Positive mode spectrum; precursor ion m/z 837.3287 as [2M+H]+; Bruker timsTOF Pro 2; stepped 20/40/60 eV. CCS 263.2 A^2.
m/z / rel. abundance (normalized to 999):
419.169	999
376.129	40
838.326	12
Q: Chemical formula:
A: C21H21F3N4O2
Q: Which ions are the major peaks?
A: 419.169 C21H22F3N4O2+
